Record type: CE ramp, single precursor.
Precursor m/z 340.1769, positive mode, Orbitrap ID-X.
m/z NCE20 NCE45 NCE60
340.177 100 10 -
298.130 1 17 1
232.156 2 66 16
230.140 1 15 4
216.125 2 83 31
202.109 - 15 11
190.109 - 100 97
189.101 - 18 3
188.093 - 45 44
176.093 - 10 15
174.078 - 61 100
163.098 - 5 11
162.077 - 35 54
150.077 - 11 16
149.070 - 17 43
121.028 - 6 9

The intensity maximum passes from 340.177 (C18H22N5O2+) at low energy to 174.078 (C8H8N5+) at high energy.
1. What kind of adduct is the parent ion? [M+H]+
2. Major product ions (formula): 298.130 C15H16N5O2+; 232.156 C12H18N5+; 230.140 C12H16N5+; 216.125 C11H14N5+; 202.109 C10H12N5+; 190.109 C9H12N5+; 189.101 C9H11N5+; 188.093 C9H10N5+
3. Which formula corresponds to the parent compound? C18H21N5O2
4. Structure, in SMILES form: CCCN(CC1COc2ccccc2O1)c1ncnc2c1ncn2C
